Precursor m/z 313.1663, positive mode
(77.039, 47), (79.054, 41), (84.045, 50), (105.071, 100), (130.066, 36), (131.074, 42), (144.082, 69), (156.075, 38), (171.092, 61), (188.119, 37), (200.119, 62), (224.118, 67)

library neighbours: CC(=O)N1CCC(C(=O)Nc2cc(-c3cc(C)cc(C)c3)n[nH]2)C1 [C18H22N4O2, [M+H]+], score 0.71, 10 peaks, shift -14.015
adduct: [M+H]+
neutral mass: 312.1586
candidate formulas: C17H20N4O2 (+1.3 ppm), C9H24N6O4S (+3.4 ppm), C13H28O6S (-5.2 ppm), C17H25FO2S (+9.9 ppm); 32 CHNOPSFCl formulas within 10 ppm
formula: C17H20N4O2
fragments: 224.118 C14H14N3+; 200.119 C12H14N3+; 171.092 C11H11N2+; 105.071 C8H9+; 84.045 C4H6NO+
groups: amide, benzene ring, pyrazole
smiles: CC(=O)N1CC(C(=O)Nc2cc(-c3cc(C)cc(C)c3)n[nH]2)C1
instrument: Bruker timsTOF Pro 2
collision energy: 60 eV
ccs: 177.3
